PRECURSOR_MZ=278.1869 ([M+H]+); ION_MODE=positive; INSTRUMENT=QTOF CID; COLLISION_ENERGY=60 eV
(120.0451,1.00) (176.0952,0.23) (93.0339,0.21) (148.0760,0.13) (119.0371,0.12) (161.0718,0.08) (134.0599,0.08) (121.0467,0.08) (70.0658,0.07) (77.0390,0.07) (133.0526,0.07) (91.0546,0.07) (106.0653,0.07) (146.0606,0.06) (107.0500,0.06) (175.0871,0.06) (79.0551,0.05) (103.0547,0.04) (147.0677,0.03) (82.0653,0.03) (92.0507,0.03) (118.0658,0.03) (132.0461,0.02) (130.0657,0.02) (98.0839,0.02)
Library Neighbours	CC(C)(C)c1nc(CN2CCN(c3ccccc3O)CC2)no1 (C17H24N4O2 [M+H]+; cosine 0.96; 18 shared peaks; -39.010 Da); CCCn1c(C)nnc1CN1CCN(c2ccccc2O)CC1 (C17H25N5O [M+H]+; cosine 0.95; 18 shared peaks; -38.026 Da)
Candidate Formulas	C15H23N3O2 (+2.2 ppm), C14H28ClNO2 (-4.4 ppm), C8H20FN9O (+7.7 ppm); 7 CHNOPSFCl formulas within 10 ppm
Formula	C15H23N3O2
Smiles	CN(C)C(=O)CCN1CCN(c2ccccc2O)CC1
